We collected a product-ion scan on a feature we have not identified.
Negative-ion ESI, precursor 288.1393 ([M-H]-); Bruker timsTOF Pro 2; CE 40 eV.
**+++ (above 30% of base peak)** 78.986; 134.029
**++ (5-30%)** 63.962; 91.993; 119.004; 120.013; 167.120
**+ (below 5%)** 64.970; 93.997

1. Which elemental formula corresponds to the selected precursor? C12H22N3O3S-
2. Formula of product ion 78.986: CH3O2S-
3. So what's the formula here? C12H23N3O3S
4. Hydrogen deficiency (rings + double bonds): 3
5. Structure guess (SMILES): CC1CCN(C(=O)NCCS(=O)(=O)NC2CC2)CC1
6. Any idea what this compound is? N-[2-(cyclopropylsulfamoyl)ethyl]-4-methylpiperidine-1-carboxamide
